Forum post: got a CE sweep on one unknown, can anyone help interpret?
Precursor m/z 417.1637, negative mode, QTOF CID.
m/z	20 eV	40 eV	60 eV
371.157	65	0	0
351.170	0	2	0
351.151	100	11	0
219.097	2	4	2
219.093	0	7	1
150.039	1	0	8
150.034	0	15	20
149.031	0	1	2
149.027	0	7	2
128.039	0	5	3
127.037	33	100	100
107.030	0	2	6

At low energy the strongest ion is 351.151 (C21H20FN2O2-), but at high energy 127.037 (C7H5F2-) outgrows it.
1. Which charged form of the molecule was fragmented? [M+HCOO]-
2. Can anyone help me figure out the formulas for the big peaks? 371.157 C21H21F2N2O2-; 351.151 C21H20FN2O2-; 127.037 C7H5F2-
3. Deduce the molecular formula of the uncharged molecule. C21H22F2N2O2
4. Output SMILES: O=C(Cc1cccc(F)c1F)NC1CCN(C(=O)CCc2ccccc2)C1
